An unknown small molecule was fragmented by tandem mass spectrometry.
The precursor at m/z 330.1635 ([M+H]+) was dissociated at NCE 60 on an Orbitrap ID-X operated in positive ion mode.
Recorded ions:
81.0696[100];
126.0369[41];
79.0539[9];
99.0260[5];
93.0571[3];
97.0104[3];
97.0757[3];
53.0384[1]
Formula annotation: C18H23N3OS. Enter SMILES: Cc1cc(C)n(C(CNC(=O)C2CC=CCC2)c2cccs2)n1.
